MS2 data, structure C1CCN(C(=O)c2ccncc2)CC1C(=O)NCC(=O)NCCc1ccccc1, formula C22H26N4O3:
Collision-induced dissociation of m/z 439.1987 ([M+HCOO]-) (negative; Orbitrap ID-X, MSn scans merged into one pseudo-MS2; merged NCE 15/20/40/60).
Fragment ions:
tall, over 30%: 393.193 [C22H25N4O3-]
medium, 5 to 30%: 41.998 [CNO-]	44.998	73.040 [C2H5N2O-]	91.055 [C7H7-]	99.020 [C3H3N2O2-]	121.041 [C6H5N2O-]	155.082 [C7H11N2O2-]	177.103 [C10H13N2O-]	259.145 [C15H19N2O2-]	271.145 [C16H19N2O2-]
short, up to 5%: 110.061 [C6H8NO-]	137.072 [C7H9N2O-]	167.082 [C8H11N2O2-]	289.130 [C14H17N4O3-]
